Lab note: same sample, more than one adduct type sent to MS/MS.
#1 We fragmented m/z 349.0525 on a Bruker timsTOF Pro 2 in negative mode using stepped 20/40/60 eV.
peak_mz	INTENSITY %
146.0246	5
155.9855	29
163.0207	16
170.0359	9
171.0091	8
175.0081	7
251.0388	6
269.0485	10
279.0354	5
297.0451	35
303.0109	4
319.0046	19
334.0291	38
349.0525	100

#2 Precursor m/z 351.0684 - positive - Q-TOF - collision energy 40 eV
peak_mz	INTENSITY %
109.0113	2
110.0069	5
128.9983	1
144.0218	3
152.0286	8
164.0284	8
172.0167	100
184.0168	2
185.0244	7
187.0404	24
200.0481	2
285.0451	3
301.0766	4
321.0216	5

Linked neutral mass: 350.0598 from 349.0525 as [M-H]-, 350.0611 from 351.0684 as [M+H]+
Give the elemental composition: C15H15ClN4O2S. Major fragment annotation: from the [M-H]- precursor, 334.0291 C14H11ClN4O2S-; 319.0046 C13H8ClN4O2S-; 297.0451 C14H9N4O2S-; 279.0354 C14H7N4OS-; 146.0246 C8H4NO2-. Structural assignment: COc1cc(NCc2nc(-c3cccs3)n[nH]2)c(OC)cc1Cl.
